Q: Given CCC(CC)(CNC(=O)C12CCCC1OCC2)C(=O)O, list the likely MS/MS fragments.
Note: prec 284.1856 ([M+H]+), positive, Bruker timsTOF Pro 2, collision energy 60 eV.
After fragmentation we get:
{67.055, 12}, {69.071, 6}, {77.040, 100}, {79.055, 12}, {81.071, 14}, {83.087, 69}, {91.055, 90}, {93.071, 63}, {95.086, 13}, {111.081, 24}.
